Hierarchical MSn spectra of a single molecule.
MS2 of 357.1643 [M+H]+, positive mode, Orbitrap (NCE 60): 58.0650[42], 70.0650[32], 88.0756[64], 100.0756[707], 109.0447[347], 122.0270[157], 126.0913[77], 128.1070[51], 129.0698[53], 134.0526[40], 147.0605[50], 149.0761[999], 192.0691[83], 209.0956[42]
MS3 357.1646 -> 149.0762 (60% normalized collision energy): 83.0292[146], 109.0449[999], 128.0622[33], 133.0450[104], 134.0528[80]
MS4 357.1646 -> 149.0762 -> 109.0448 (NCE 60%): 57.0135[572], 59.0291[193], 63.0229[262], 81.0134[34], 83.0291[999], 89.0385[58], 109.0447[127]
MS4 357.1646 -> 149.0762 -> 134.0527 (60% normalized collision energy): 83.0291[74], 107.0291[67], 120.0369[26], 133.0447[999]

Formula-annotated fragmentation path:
C17H26FN2O3S+ -(C7H16N2O3S)-> C10H10F+ -(C3H4)-> C7H6F+
C17H26FN2O3S+ -(C7H16N2O3S)-> C10H10F+ -(CH3)-> C9H7F+
- Molecular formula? C17H25FN2O3S
- Output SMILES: O=S(=O)(CCCN1CCOCC1)NC1CCCc2ccc(F)cc21
